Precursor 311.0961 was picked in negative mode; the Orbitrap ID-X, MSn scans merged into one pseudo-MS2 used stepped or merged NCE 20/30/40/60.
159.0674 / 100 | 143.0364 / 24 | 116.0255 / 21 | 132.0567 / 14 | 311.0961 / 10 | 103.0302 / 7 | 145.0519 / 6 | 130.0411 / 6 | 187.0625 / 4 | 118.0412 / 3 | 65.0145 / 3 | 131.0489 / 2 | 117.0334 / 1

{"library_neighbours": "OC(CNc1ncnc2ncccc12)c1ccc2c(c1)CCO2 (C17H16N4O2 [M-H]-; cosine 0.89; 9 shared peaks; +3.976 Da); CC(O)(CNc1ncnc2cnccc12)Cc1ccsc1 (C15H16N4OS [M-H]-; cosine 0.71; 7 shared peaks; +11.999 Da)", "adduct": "[M-H]-", "formula": "C16H16N4OS", "rdbe": "11", "smiles": "CSc1ccc(C(O)CNc2ncnc3ncccc23)cc1"}
